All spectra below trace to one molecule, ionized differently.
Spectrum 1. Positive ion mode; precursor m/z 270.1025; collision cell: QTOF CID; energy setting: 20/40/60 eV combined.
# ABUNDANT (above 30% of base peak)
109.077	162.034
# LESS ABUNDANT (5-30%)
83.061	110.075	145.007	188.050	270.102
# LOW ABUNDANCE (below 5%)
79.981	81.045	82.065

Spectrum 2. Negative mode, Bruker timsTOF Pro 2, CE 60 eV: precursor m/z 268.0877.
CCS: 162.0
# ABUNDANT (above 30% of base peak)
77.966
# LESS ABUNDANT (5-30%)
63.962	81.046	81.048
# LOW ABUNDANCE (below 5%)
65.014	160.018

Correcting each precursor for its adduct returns 269.0952 from 270.1025 as [M+H]+; 269.0950 from 268.0877 as [M-H]-.
{"formula": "C10H15N5O2S", "fragments": "from the [M+H]+ precursor, 188.050 C6H10N3O2S+; 162.034 C4H8N3O2S+; 145.007 C4H5N2O2S+; 109.077 C6H9N2+; 83.061 C4H7N2+", "name": "1-methyl-N-[1-(1-methyl-1H-pyrazol-4-yl)ethyl]-1H-pyrazole-4-sulfonamide", "smiles": "CC(NS(=O)(=O)c1cnn(C)c1)c1cnn(C)c1"}
